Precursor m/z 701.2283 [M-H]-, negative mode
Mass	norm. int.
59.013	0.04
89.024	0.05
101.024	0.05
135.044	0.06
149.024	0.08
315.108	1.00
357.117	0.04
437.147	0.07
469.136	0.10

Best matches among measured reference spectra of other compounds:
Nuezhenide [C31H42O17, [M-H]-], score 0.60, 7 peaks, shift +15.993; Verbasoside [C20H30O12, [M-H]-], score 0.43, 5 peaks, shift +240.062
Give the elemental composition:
C31H42O18
Best-matching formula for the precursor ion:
C31H41O18-
Main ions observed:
315.108 C14H19O8-; 149.024 C8H5O3-; 135.044 C8H7O2-
Indicative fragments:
59.013 = acetate or sugar cross-ring ion
Based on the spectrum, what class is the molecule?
Lipids and lipid-like molecules > Saccharolipids
Functional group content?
ester, phenol, alcohol, methoxy, glycoside, benzene ring
SMILES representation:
CC=C1C(OC2OC(CO)C(O)C(O)C2O)OC=C(C(=O)OC)C1CC(=O)OCC1OC(OCCc2ccc(O)c(O)c2)C(O)C(O)C1O
Title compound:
Neonuezhenide
MS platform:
Orbitrap ID-X
Energy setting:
NCE 30%
